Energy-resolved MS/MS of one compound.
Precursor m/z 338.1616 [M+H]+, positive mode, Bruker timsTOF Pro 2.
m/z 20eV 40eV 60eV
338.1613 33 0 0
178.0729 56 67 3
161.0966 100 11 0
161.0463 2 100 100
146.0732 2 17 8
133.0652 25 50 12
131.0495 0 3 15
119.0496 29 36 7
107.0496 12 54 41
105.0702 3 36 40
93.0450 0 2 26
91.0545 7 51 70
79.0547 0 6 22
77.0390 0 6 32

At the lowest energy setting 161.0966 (C11H13O+) is the base peak; at the highest, 161.0463 (C7H5N4O+) is.
Exercise: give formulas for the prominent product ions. 178.0729 C7H8N5O+, 161.0966 C11H13O+, 161.0463 C7H5N4O+, 133.0652 C9H9O+, 131.0495 C9H7O+, 119.0496 C8H7O+, 107.0496 C7H7O+, 105.0702 C8H9+
What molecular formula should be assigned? C18H19N5O2
Chemical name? N-[(2-cyclobutoxyphenyl)methyl]-7-methyl-[1,2,4]triazolo[1,5-a]pyrimidine-2-carboxamide
2D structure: N(Cc1ccccc1OC1CCC1)C(=O)c1nc2nccc(C)n2n1
